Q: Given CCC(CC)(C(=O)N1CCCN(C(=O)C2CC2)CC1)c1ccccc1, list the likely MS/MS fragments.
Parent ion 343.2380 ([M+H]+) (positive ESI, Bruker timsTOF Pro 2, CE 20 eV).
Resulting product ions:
mass: [343.239,169.134,147.117,105.071,91.055]
RelativeIntensity: [177,518,1000,373,152]
label: ["C21H31N2O2+","C9H17N2O+","C11H15+",null,null]
Ion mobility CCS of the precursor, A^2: 176.2
